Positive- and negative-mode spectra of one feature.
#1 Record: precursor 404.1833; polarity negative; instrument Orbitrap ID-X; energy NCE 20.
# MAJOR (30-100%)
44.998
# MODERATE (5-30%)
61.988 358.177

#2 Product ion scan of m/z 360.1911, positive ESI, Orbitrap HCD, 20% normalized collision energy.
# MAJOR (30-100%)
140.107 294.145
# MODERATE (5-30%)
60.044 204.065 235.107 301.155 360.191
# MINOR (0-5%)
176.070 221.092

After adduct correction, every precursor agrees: 359.1851 from 404.1833 as [M+HCOO]-, 359.1838 from 360.1911 as [M+H]+.
Which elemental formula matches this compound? C19H25N3O4. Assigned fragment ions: from the [M+HCOO]- precursor, 358.177 C19H24N3O4-. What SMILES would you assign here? CC(=O)NC1CCC(NC(=O)CN2C(=O)C3C4C=CC(C4)C3C2=O)CC1.
